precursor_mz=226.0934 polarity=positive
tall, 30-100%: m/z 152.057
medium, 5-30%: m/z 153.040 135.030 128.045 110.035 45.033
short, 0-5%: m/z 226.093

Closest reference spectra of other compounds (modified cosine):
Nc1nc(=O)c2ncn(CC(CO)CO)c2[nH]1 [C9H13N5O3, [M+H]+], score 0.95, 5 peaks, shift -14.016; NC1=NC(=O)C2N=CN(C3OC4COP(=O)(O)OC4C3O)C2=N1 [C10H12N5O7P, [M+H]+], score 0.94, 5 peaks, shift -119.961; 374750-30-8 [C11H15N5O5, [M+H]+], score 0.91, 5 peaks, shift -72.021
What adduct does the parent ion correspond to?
[M+H]+
Identify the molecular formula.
C8H11N5O3
Main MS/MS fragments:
152.057 C5H6N5O+, 135.030 C5H3N4O+, 45.033 C2H5O+
Which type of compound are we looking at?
Purines and purine derivatives
Which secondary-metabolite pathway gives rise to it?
Alkaloids / Pseudoalkaloids / pteridine alkaloids
Groups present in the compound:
alcohol, imidazole, pyrimidine
Deduced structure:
Nc1nc(=O)c2ncn(COCCO)c2[nH]1
What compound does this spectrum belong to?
acyclovir
Reported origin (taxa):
Epicoccum nigrum
Instrument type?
Orbitrap ID-X
Energy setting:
merged NCE 15/20/60
